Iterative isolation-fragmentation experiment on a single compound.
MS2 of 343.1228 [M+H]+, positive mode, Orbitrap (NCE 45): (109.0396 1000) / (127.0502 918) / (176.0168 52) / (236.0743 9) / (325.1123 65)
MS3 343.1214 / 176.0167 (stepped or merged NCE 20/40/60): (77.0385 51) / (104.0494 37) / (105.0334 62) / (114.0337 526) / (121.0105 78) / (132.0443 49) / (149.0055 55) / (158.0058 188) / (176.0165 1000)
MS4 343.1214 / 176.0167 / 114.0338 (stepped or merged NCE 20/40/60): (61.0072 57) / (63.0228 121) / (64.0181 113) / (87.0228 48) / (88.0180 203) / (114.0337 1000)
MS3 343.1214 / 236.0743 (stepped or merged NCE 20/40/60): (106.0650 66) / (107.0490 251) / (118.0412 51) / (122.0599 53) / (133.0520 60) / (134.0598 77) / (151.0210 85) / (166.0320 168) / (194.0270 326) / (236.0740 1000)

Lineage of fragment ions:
C17H19N4O2S+, minus C8H13N3O gives C9H6NOS+, minus CH2OS gives C8H4N+
{"formula": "C17H18N4O2S", "smiles": "CCCOc1ccc(-c2csc(NC(=O)c3ccn(C)n3)n2)cc1"}
